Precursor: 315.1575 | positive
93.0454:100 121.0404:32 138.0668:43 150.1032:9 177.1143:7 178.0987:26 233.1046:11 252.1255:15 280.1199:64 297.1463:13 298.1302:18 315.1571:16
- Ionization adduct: [M+H]+
- Neutral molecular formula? C15H18N6O2
- Annotate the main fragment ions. 298.1302 C15H16N5O2+, 297.1463 C15H17N6O+, 280.1199 C15H14N5O+, 252.1255 C14H14N5+, 178.0987 C9H12N3O+, 138.0668 C6H8N3O+, 121.0404 C6H5N2O+, 93.0454 C5H5N2+
- Structure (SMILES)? Cn1nccc1C1NC(=O)CCC1NC(=O)c1cccc(N)n1
- MS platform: Bruker timsTOF Pro 2
- CE: 20/40/60 eV combined
- CCS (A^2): 176.0
